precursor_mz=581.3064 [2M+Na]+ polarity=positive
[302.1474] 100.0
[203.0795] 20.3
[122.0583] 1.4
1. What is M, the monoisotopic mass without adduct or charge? 279.1583
2. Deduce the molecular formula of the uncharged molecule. C14H21N3O3
3. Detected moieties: carboxylic acid, amide, pyrazole
4. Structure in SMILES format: CCN(CCC(=O)O)C(=O)c1ccn(C2CCCC2)n1
5. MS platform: Bruker timsTOF Pro 2
6. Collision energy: 40 eV
7. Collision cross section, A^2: 228.5
